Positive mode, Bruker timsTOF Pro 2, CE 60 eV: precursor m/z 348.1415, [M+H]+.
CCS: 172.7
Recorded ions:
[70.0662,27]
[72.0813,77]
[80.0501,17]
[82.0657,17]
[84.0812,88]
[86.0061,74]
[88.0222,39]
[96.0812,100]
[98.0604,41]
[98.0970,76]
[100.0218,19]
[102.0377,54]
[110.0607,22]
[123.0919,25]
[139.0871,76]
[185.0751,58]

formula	C14H25N3O3S2
smiles	N1(S(=O)(=O)N2CCCC(C)C2)CSCC1C(=O)N1CCCC1
